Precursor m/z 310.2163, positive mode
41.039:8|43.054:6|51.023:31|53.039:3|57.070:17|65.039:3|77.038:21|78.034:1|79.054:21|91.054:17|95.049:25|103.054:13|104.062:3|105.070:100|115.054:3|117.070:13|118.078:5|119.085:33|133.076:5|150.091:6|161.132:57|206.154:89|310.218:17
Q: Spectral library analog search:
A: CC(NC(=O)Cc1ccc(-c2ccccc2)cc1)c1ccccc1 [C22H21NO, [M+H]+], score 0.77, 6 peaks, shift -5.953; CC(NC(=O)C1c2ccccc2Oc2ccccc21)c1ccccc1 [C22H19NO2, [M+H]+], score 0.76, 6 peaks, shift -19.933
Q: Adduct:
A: [M+H]+
Q: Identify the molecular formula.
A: C21H27NO
Q: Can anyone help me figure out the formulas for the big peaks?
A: 206.154 C13H20NO+, 161.132 C12H17+, 105.070 C8H9+
Q: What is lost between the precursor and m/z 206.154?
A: C8H8
Q: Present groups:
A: amide; benzene ring
Q: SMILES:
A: CC(C)Cc1ccc(C(C)C(=O)NC(C)c2ccccc2)cc1
Q: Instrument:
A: Orbitrap ID-X, MSn scans merged into one pseudo-MS2
Q: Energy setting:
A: merged NCE 20/30/40/60
